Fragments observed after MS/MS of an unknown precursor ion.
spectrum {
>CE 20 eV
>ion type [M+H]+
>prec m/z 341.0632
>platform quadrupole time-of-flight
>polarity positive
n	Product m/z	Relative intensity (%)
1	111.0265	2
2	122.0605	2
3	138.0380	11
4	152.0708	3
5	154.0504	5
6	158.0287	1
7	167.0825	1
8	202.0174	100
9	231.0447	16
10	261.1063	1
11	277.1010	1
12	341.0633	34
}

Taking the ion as [M+H]+, the neutral mass is 341.0632 - 1.0073 = 340.0559 Da.
Mass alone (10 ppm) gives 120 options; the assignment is C14H16N2O4S2, error +2.3 ppm, RDBE 8.
Assigned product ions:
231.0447 C8H11N2O4S+, loss of C6H6S
202.0174 C7H8NO4S+, loss of C7H9NS
138.0380 C7H8NS+, loss of C7H9NO4S
Identification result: 1-ethyl-4-{4H,5H,6H,7H-thieno[3,2-c]pyridine-5-sulfonyl}-1H-pyrrole-2-carboxylic acid (C14H16N2O4S2) with SMILES CCn1cc(S(=O)(=O)N2CCc3sccc3C2)cc1C(=O)O.
